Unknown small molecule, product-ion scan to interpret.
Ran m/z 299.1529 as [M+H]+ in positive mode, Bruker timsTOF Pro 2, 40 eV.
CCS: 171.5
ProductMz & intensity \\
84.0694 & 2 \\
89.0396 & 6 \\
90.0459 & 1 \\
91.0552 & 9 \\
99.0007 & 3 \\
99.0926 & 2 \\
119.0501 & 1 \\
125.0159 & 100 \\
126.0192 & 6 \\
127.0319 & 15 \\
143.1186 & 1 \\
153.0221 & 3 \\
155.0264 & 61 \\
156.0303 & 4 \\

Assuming [M+H]+, what neutral mass results? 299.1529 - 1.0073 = 298.1456 Da.
27 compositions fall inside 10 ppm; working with C15H23ClN2O2 (+2.7 ppm; RDBE 5).
Fragments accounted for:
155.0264 C8H8ClO+, loss of C7H16N2O
127.0319 C7H8Cl+, loss of C8H16N2O2
125.0159 C7H6Cl+, loss of C8H18N2O2; chlorobenzyl
99.0007 C5H4Cl+, loss of C10H20N2O2
91.0552 C7H7+, loss of C8H17ClN2O2; benzyl/tropylium
89.0396 C7H5+, loss of C8H19ClN2O2
Likely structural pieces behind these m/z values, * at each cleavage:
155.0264 *Cc1cc(Cl)ccc1OC
127.0319 *Cc1cc(Cl)ccc1*
125.0159 *Cc1cc(Cl)ccc1*
Compound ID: 1-{4-[(5-chloro-2-methoxyphenyl)methyl]piperazin-1-yl}propan-2-ol; molecular formula C15H23ClN2O2; SMILES COc1ccc(Cl)cc1CN1CCN(CC(C)O)CC1
